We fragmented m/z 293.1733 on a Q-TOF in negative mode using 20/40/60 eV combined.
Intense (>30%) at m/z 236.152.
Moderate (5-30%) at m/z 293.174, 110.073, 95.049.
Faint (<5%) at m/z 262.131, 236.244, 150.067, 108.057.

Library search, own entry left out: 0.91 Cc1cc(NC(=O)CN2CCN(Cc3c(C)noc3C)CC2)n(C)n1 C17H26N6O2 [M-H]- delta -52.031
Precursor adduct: [M-H]-
Candidate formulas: C13H22N6O2 (+0.5 ppm), C12H26N2O6 (+5.1 ppm), C11H27N4O3P (-5.1 ppm); 17 CHNOPSFCl formulas within 10 ppm
Formula: C13H22N6O2
Functional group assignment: amide; tertiary amine; urea; pyrrolidine; pyrazole
Putative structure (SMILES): CNC(=O)NC1CCN(CC(=O)Nc2cc(C)nn2C)C1
